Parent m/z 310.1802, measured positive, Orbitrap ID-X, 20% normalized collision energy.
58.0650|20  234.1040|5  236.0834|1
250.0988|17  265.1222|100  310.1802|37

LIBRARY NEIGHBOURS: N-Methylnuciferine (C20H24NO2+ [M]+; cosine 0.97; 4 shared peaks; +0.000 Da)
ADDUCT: [M+H]+
NEUTRAL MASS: 309.1729
CANDIDATE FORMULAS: C20H23NO2 (+0.1 ppm), C12H25ClFN5O (-0.8 ppm), C17H24FNO3 (-3.6 ppm), C15H23F4NO (+4.4 ppm); 11 CHNOPSFCl formulas within 5 ppm
FORMULA: C20H23NO2
PRECURSOR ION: C20H24NO2+
FRAGMENTS: 265.1222 C18H17O2+, 250.0988 C17H14O2+, 234.1040 C17H14O+, 58.0650 C3H8N+
NEUTRAL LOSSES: C2H7N (dimethylamine or ethylamine) to 265.1222
CLASS: 6,6a-secoaporphines
NP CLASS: Alkaloids / Tyrosine alkaloids
NAME: Atherosperminine
SMILES: COc1cc(CCN(C)C)c2ccc3ccccc3c2c1OC
MAIN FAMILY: Annonaceae
